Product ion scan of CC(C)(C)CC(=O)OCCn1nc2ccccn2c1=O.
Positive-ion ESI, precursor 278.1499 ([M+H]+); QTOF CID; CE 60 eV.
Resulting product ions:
MINOR (up to 5%): 121.0400; 67.0425; 162.0664 [C8H8N3O+]
MODERATE (5 to 30%): 119.0614; 66.0344; 107.0602; 80.0490
MAJOR (over 30%): 93.0448; 78.0339; 136.0503 [C6H6N3O+]
